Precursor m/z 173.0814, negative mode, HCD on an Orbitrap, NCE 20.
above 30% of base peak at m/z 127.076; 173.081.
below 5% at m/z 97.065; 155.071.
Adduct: [M-H]-
Candidate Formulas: C8H14O4 (-3.1 ppm), C9H15FS (+4.7 ppm)
Formula: C8H14O4
Smiles: CC(O)(C(=O)O)C1CCOCC1
Name: 2-hydroxy-2-(oxan-4-yl)propanoic acid
